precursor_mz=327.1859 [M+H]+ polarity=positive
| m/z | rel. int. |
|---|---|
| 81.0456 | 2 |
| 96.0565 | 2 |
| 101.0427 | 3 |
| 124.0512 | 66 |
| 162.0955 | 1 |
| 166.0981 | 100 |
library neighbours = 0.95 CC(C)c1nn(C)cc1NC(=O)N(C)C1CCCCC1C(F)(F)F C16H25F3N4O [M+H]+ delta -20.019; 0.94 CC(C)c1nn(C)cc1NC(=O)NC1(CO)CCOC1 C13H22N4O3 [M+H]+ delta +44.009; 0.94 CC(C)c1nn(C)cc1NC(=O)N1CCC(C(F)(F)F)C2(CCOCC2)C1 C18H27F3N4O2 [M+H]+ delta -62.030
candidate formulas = C16H32Cl2O2 (+2.1 ppm), C14H31ClN2O2S (-2.6 ppm), C15H26N4O2S (+3.0 ppm), C12H24F2N4O4 (+6.3 ppm); 30 CHNOPSFCl formulas within 10 ppm
formula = C15H26N4O2S
smiles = C(O)CN(C(=O)Nc1cn(C)nc1C(C)C)C1CCSCC1
name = 1-(2-hydroxyethyl)-3-[1-methyl-3-(propan-2-yl)-1H-pyrazol-4-yl]-1-(thian-4-yl)urea
instrument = Bruker timsTOF Pro 2
collision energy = 40 eV
ccs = 186.7
